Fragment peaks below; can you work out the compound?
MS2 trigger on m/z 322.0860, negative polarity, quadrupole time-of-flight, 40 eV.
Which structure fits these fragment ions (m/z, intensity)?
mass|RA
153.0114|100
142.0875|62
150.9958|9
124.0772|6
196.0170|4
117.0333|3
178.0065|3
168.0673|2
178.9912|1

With [M-H]- as the ion type, we get M = 322.0860 + 1.0073 = 323.0933.
62 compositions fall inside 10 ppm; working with C16H18ClNO4 (+2.6 ppm; RDBE 8).
The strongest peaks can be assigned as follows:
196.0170 C9H7ClNO2-, loss of C7H10O2
153.0114 C8H6ClO-, loss of C8H11NO3
150.9958 C8H4ClO-, loss of C8H13NO3
142.0875 C7H12NO2-, loss of C9H5ClO2
124.0772 C7H10NO-, loss of C9H7ClO3
Fragment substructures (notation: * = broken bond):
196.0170 *NC(=O)C1Cc2cc(Cl)ccc2O1
153.0114 *C1Cc2cc(Cl)ccc2O1
150.9958 *C1Cc2cc(Cl)ccc2O1
142.0875 *NC1CCC(C(=O)O)CC1
In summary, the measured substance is C1(C(=O)NC2CCC(C(=O)O)CC2)Cc2cc(Cl)ccc2O1, of composition C16H18ClNO4.
